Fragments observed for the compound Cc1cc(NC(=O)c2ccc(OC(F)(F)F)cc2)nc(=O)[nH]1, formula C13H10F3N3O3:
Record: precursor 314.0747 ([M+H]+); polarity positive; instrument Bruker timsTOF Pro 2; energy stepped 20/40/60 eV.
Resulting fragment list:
- Intense (over 30%): 189.0169
- Moderate (5 to 30%): 75.0234 95.0297 161.0214 314.0753
